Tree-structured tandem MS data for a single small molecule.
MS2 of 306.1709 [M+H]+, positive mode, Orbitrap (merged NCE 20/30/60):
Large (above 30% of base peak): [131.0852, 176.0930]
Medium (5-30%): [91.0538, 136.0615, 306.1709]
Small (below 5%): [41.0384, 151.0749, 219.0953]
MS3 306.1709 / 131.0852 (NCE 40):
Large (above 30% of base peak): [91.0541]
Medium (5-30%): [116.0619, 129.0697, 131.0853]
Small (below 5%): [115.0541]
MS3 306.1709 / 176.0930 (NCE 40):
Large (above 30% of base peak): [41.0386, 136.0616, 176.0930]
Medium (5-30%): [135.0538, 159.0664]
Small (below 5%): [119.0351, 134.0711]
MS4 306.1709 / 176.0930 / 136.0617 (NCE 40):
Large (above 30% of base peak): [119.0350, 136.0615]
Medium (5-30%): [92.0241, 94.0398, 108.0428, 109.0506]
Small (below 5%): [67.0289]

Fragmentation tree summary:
C18H20N5+, minus C8H9N5 gives C10H11+
C18H20N5+, minus C10H10 gives C8H10N5+, minus C3H4 gives C5H6N5+
- Which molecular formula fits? C18H19N5
- Structure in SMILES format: C1CCc2ccccc2C1Nc1ncnc2c1ncn2C1CC1
